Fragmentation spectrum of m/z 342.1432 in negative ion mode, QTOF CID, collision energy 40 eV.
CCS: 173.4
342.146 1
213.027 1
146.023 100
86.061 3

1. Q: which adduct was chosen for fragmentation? [M-H]-
2. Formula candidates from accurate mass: C16H20F3N3O2 (-0.8 ppm), C11H26N3O7P (-1.1 ppm), C12H27FN3O3PS (+2.9 ppm), C16H26ClN3OS (+5.7 ppm), C18H27ClFNS (-9.3 ppm); 48 CHNOPSFCl formulas within 10 ppm
3. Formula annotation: C16H20F3N3O2
4. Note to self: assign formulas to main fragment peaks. 146.023 C6H3F3N-
5. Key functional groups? amide, pyridine, piperidine, trifluoromethyl
6. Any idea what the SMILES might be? CC(C)C(=O)NC1CCCN(C(=O)c2cccnc2C(F)(F)F)C1
